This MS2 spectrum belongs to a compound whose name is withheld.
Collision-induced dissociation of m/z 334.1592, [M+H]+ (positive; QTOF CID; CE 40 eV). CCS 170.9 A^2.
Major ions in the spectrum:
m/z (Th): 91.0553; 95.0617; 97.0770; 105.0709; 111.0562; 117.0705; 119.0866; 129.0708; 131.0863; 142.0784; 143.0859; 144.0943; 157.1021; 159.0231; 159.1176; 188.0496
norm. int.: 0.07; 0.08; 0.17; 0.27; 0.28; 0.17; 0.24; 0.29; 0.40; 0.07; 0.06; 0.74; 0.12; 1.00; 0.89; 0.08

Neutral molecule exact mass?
333.1511
Ion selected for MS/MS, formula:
C17H24N3O2S+
Fragment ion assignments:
159.1176 C12H15+; 144.0943 C11H12+; 131.0863 C10H11+; 129.0708 C10H9+; 105.0709 C8H9+
Write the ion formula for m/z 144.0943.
C11H12+
Precursor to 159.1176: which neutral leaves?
C5H9N3O2S
Substructure-indicative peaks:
91.0553 = benzyl/tropylium
Suggest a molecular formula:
C17H23N3O2S
double_bond_equivalents:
8
Key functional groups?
sulfonamide, benzene ring, pyrrolidine, pyrazole
Give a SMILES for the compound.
Cc1ccc(C)c(C2CCCN2S(=O)(=O)c2c(C)cnn2C)c1
